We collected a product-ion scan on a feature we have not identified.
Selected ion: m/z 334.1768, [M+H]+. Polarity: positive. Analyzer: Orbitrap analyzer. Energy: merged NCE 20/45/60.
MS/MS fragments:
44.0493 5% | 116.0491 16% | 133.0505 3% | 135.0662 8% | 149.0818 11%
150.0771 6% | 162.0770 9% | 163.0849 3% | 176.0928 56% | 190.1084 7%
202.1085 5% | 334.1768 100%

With [M+H]+ as the ion type, we get M = 334.1768 - 1.0073 = 333.1695.
Formula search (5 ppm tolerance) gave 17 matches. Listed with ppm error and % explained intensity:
C10H23N9O2S -0.1 ppm, 26%
C17H23N3O4 +2.0 ppm, 16%
C18H19N7 -2.0 ppm, 100%
C18H19N7 is favoured by the fragmentation data (-2.0 ppm; RDBE 13).
Fragment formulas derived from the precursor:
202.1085 C10H12N5+, loss of C8H8N2
190.1084 C9H12N5+, loss of C9H8N2
176.0928 C8H10N5+, loss of C10H10N2
162.0770 C7H8N5+, loss of C11H12N2
150.0771 C6H8N5+, loss of C12H12N2
135.0662 C6H7N4+, loss of C12H13N3
116.0491 C8H6N+, loss of C10H14N6
Candidate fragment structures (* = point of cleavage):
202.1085 *CCN(CC*)c1ncnc2ncn(C)c12
150.0771 *N(*)c1ncnc2ncn(C)c12
135.0662 *c1ncnc2ncn(C)c12
116.0491 *Cc1ccc(C#N)cc1
The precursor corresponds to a C18H19N7 species with structure Cn1cnc2ncnc(N3CCN(Cc4ccc(C#N)cc4)CC3)c21.
